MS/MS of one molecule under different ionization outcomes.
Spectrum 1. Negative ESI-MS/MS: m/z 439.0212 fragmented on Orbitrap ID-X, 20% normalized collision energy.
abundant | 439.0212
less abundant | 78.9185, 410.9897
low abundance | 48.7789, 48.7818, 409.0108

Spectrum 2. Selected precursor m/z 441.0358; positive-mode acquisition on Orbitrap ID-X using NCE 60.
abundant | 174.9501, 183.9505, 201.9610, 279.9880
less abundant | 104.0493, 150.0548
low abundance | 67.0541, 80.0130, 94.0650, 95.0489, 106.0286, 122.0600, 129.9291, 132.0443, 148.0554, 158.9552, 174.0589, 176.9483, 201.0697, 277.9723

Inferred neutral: 440.0285 from 439.0212 as [M-H]-, 440.0285 from 441.0358 as [M+H]+
FORMULA: C20H14BrFN4O2
FRAGMENTS: from the [M-H]- precursor, 410.9897 C18H9BrFN4O2-, 78.9185 Br-
NAME: 6-bromo-N-(2,3-dihydro-1,4-benzodioxin-6-yl)-2-(4-fluorophenyl)imidazo[1,2-a]pyrazin-3-amine
SMILES: Fc1ccc(-c2nc3cnc(Br)cn3c2Nc2ccc3c(c2)OCCO3)cc1
